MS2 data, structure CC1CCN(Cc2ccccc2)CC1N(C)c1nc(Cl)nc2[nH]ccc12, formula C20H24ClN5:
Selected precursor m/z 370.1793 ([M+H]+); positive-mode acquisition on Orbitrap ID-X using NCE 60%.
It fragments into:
m/z	Int. [%]
207.0435	6
188.1436	7
91.0541	100
